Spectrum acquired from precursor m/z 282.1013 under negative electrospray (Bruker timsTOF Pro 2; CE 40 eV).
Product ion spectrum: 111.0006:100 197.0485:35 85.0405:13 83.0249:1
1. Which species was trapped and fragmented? [M-H]-
2. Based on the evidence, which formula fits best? C13H18ClN3O2
3. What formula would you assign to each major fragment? 197.0485 C9H10ClN2O-; 111.0006 C6H4Cl-; 85.0405 C3H5N2O-
4. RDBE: 6
5. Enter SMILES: CC(C)NC(=O)NCCNC(=O)c1ccc(Cl)cc1
6. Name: 4-chloro-N-(2-{[(propan-2-yl)carbamoyl]amino}ethyl)benzamide
